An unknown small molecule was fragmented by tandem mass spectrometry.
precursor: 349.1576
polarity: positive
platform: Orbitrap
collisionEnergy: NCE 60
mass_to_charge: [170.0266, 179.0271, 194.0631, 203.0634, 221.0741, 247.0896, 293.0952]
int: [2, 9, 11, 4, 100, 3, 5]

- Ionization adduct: [M+H]+
- Neutral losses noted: C4H8 (butene) to 293.0952
- Which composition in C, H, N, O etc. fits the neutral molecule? C18H24N2O3S
- Elucidated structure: c1(=O)c2c3c(sc2ncn1C(C)C(=O)OCCCC)CC(C)CC3
